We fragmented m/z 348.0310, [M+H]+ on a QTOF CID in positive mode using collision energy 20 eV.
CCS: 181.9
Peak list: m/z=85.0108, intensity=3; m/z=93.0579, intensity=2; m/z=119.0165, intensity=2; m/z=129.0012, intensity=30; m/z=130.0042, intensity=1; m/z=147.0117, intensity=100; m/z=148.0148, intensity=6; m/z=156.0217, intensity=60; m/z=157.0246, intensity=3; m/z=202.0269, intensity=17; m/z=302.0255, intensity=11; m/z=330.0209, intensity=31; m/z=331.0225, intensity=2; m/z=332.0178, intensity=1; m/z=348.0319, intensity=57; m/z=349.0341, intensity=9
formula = C13H14ClNO6S
name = 2-[2-chloro-4-(1,1-dioxo-1lambda6-thiolane-3-amido)phenoxy]acetic acid
smiles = O=C(O)COc1ccc(NC(=O)C2CCS(=O)(=O)C2)cc1Cl
